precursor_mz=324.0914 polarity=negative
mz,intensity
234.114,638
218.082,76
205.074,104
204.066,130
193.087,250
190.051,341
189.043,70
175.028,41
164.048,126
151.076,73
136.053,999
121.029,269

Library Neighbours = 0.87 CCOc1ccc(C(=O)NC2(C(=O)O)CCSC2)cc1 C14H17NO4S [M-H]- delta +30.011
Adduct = [M-H]-
Neutral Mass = 325.0984
Formula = C15H19NO5S
Smiles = O(CC)c1ccc(C(=O)NC2(C(=O)O)CCSC2)cc1OC
Instrument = Bruker timsTOF Pro 2
Collision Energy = 40 eV
Ccs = 184.1
